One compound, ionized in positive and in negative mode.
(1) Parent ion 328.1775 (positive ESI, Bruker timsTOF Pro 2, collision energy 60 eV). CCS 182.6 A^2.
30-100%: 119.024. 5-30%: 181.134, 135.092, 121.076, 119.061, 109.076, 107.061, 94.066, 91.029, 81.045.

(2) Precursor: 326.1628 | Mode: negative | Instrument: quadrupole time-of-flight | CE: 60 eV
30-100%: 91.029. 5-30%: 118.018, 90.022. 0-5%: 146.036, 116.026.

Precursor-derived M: 327.1702 from 328.1775 as [M+H]+; 327.1701 from 326.1628 as [M-H]-.
Candidate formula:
C17H21N5O2
Major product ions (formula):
from the [M+H]+ precursor, 121.076 C7H9N2+; 119.024 C6H3N2O+; 109.076 C6H9N2+; 91.029 C5H3N2+; 81.045 C4H5N2+
Assigned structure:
CCn1nccc1C1OCCCC1CNC(=O)c1c[nH]c(C#N)c1
